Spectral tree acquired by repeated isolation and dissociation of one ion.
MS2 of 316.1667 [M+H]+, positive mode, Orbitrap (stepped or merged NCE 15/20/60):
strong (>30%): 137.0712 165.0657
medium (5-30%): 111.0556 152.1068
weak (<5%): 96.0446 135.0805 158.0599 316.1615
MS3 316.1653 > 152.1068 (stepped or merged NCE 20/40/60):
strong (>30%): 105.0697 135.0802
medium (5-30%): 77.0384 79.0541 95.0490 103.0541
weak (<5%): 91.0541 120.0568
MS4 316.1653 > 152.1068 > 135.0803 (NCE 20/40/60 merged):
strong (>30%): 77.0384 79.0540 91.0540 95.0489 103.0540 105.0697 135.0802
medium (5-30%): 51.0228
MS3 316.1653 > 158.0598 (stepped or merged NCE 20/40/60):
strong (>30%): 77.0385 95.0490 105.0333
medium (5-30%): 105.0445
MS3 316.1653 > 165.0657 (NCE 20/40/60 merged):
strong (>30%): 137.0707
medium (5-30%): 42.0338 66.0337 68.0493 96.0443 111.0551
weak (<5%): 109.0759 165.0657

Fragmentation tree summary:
C17H22N3O3+ -(C8H8N2O2)-> C9H14NO+ -(H3N)-> C9H11O+
C17H22N3O3+ -(C7H14N2O2)-> C10H8NO+
C17H22N3O3+ -(C9H13NO)-> C8H9N2O2+
Q: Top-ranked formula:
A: C17H21N3O3
Q: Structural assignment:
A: COc1ccccc1CCNC(=O)C(C)n1nc(C)ccc1=O
